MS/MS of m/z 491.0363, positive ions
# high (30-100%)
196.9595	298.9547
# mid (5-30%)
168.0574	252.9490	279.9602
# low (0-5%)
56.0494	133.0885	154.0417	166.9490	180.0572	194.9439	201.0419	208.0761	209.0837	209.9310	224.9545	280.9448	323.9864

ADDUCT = [M+H]+
FORMULA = C22H20BrClN2O4
SMILES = COc1cc(Br)cc2cc(C(=O)N3CCN(c4ccc(C)c(Cl)c4)CC3)c(=O)oc12
INSTRUMENT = Orbitrap ID-X
COLLISION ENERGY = NCE 60%
